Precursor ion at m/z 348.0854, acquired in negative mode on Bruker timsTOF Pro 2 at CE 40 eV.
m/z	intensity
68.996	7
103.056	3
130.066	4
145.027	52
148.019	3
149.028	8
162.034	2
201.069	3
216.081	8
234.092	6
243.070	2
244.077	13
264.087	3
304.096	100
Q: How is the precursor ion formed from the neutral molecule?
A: [M-H]-
Q: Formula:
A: C18H14F3NO3
Q: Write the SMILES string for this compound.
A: O=C(O)c1ccc2c(c1)CN(C(=O)c1ccccc1C(F)(F)F)CC2
